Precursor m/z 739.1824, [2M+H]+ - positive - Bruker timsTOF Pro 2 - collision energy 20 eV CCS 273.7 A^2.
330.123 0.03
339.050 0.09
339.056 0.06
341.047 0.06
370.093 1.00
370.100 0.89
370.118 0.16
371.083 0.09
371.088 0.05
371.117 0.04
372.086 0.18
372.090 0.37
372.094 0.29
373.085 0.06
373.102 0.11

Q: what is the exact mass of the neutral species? 369.0880
What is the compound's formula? C19H16ClN3O3
